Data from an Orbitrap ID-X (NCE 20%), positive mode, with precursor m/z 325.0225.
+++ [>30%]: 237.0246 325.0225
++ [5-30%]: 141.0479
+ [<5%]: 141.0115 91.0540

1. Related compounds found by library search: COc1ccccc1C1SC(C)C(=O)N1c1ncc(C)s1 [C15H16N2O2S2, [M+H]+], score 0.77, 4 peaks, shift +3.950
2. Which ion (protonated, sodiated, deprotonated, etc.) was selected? [M+H]+
3. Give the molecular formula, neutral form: C14H13ClN2OS2
4. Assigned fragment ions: 237.0246 C11H10ClN2S+; 141.0479 C6H9N2S+
5. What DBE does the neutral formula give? 9
6. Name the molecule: 2-(4-chlorophenyl)-5-methyl-3-(5-methyl-1,3-thiazol-2-yl)-1,3-thiazolidin-4-one
7. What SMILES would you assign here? Cc1cnc(N2C(=O)C(C)SC2c2ccc(Cl)cc2)s1
